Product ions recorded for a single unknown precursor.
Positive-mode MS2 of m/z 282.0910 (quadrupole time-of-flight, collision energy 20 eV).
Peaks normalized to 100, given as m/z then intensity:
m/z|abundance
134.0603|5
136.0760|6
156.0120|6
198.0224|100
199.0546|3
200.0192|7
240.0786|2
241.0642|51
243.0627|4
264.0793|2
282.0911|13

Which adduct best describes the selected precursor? [M+H]+
Anyone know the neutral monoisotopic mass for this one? 281.0834
Ion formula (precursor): C12H16N3O3S+
Peak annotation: 241.0642 C10H13N2O3S+, 199.0546 C8H11N2O2S+, 198.0224 C8H8NO3S+, 156.0120 C6H6NO2S+, 136.0760 C8H10NO+, 134.0603 C8H8NO+
Determine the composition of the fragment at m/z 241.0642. C10H13N2O3S+
Name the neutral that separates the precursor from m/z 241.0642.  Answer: C2H3N
Which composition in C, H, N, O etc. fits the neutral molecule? C12H15N3O3S
Sum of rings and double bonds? 7
What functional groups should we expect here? amide; nitrile; sulfonamide; benzene ring
Molecular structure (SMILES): N(C(C)=O)c1ccc(S(=O)(=O)NC(C)CC#N)cc1
